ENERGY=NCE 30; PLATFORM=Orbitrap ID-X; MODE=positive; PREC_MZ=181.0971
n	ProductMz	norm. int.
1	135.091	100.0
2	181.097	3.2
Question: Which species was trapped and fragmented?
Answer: [M+H]+
Question: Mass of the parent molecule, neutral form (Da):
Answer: 180.0899
Question: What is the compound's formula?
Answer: C9H12N2O2
Question: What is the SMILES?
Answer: c1(CC(=O)O)n[nH]c2c1CCCC2
